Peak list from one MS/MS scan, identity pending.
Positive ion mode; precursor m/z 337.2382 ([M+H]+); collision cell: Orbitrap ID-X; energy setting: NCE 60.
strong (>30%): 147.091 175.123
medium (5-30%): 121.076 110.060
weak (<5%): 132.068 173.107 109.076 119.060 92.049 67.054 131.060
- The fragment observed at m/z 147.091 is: C9H11N2+
- MolecularFormula: C21H28N4
- Groups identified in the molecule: tertiary amine; aniline nitrogen; benzene ring; pyridine; piperidine; piperazine
- SMILES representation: c1ccc(N2CCN(Cc3cccnc3N3CCCCC3)CC2)cc1
